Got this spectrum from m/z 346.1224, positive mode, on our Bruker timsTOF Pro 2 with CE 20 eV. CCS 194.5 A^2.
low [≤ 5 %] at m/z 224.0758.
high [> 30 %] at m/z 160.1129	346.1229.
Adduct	[M+H]+
Neutral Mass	345.1147
Formula	C17H19N3O3S
Smiles	O=C(NCc1ccc(S(=O)(=O)N2CCCC2)cc1)c1ccccn1
